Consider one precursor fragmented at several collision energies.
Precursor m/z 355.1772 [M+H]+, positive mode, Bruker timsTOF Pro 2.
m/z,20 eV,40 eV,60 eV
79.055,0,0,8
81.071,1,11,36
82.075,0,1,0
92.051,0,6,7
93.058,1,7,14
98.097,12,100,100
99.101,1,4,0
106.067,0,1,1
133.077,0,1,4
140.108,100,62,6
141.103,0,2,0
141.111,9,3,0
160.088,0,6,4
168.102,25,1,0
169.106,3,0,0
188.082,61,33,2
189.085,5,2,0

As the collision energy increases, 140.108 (C8H14NO+) gives way to 98.097 (C6H12N+) as the dominant ion.
Q: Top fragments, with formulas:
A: 188.082 C10H10N3O+; 168.102 C9H14NO2+; 140.108 C8H14NO+; 98.097 C6H12N+; 93.058 C6H7N+; 81.071 C6H9+
Q: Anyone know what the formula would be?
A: C19H22N4O3
Q: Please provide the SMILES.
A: c1cc(Oc2cnccn2)ccc1NC(=O)C(NC(C)=O)C1CCCC1
